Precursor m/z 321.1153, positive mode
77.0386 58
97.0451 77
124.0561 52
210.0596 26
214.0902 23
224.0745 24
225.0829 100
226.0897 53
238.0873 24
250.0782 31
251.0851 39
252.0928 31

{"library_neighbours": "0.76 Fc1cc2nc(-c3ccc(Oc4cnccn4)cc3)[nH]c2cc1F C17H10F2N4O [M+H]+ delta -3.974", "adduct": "[M+H]+", "neutral_mass": "320.1073", "formula": "C18H13FN4O", "fragments": "226.0897 C14H11FN2+; 225.0829 C14H10FN2+; 224.0745 C14H9FN2+; 214.0902 C13H11FN2+; 210.0596 C13H7FN2+; 77.0386 C6H5+", "smiles": "Cc1cc(F)c2[nH]c(-c3ccc(Oc4cnccn4)cc3)nc2c1", "instrument": "Bruker timsTOF Pro 2", "collision_energy": "60 eV", "ccs": "179.8"}
